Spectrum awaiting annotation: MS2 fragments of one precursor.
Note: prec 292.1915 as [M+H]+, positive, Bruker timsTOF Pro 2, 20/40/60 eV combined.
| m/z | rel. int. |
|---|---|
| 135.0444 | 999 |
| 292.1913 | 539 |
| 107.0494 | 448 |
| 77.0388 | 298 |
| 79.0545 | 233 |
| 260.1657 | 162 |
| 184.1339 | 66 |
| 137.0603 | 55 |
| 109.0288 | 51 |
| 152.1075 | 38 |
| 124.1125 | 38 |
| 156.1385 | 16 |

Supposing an [M+H]+ ion, M works out to 292.1915 - 1.0073 = 291.1842 Da.
Candidate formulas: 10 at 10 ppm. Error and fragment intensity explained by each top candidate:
C10H25N7OS +0.3 ppm, 20%
C17H25NO3 +2.7 ppm, 100%
C15H22FN5 -5.8 ppm, 24%
Annotation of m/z 135.0444 as C8H7O2+ requires C17H25NO3; C15H22FN5 cannot supply it.
With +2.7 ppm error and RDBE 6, C17H25NO3 fits the fragments better than the alternatives.
Fragment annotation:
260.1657 C16H22NO2+, loss of methanol (CH4O)
135.0444 C8H7O2+, loss of C9H19NO
107.0494 C7H7O+, loss of C10H19NO2
79.0545 C6H7+, loss of C11H19NO3
77.0388 C6H5+, loss of C11H21NO3
Assign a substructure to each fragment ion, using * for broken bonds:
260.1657 *CCC1CCCCN(C(=O)c2ccoc2C2CC2)C1
135.0444 *C(=O)c1ccoc1C1CC1
107.0494 *c1ccoc1C1CC1
Final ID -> COCCC1CCCCN(C(=O)c2ccoc2C2CC2)C1 | C17H25NO3
Alternative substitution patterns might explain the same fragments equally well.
